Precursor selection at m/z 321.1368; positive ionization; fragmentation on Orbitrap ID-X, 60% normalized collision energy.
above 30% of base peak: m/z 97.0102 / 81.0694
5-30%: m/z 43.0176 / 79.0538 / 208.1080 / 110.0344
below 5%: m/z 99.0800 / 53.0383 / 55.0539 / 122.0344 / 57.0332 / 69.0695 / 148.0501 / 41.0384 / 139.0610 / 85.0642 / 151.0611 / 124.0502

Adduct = [M+H]+
Neutral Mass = 320.1307
Precursor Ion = C15H21N4O2S+
Fragments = 208.1080 C10H14N3O2+; 97.0102 C5H5S+; 81.0694 C6H9+; 79.0538 C6H7+; 43.0176 C2H3O+
Formula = C15H20N4O2S
Rdbe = 8
Groups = urea, thiophene, pyrazole
Smiles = O=C(NCc1cccs1)Nc1cnn(CC2CCCCO2)c1
